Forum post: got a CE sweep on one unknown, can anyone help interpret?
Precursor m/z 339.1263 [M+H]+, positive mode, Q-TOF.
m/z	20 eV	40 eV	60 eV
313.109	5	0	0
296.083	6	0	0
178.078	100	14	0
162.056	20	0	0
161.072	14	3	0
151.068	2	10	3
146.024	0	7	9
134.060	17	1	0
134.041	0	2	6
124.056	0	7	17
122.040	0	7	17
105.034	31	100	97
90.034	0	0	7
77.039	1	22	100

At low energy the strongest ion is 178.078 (C9H9FN3+), but at high energy 77.039 (C6H5+) outgrows it.
Which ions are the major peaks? 178.078 C9H9FN3+, 162.056 C9H8NO2+, 134.060 C8H8NO+, 105.034 C7H5O+, 77.039 C6H5+
Molecular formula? C18H15FN4O2
Proposed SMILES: O=C(CNC(=O)c1ccccc1)Nc1cnn(-c2ccccc2F)c1
